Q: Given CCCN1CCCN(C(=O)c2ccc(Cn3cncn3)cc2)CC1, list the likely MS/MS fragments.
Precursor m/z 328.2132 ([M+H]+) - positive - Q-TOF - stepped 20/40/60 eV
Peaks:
89.0392:19[C7H5+] 104.0498:10[C7H6N+] 131.0608:7 186.0668:76[C10H8N3O+] 243.1246:24[C13H15N4O+] 259.1810:11[C16H23N2O+] 285.1719:10[C16H21N4O+] 328.2142:100[C18H26N5O+]
